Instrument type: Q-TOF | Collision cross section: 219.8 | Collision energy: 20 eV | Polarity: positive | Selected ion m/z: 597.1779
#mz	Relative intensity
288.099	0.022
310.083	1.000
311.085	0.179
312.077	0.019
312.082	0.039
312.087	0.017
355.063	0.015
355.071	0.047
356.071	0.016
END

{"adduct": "[2M+Na]+", "formula": "C11H17N3O4S", "rdbe": "5"}
